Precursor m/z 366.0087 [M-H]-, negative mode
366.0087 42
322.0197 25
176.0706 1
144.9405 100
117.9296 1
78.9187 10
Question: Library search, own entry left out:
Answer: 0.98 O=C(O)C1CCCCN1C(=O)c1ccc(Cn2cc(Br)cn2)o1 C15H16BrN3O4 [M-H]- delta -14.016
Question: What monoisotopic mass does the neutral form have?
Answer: 367.0168
Question: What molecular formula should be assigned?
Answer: C14H14BrN3O4
Question: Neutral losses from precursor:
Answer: CO2 (carbon dioxide) to 322.0197
Question: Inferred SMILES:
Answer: O=C(O)C1CCCN1C(=O)c1ccc(Cn2cc(Br)cn2)o1
Question: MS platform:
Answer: Bruker timsTOF Pro 2
Question: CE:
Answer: 20/40/60 eV combined
Question: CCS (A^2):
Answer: 183.6
